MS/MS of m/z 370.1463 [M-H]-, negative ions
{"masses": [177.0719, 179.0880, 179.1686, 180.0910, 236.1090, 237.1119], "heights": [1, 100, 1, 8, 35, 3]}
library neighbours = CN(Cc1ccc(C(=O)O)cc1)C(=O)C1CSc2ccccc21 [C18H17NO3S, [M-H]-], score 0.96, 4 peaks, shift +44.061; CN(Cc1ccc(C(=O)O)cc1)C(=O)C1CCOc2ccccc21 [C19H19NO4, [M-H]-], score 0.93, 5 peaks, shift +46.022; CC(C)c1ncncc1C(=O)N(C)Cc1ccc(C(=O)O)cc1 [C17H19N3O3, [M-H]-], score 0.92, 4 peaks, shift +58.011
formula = C21H22FNO4
fragments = 236.1090 C13H15FNO2-; 179.0880 C11H12FO-
name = 4-({1-[4-(4-fluorophenyl)oxan-4-yl]-N-methylformamido}methyl)benzoic acid
smiles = CN(Cc1ccc(C(=O)O)cc1)C(=O)C1(c2ccc(F)cc2)CCOCC1
instrument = Bruker timsTOF Pro 2
collision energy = 40 eV
ccs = 198.8
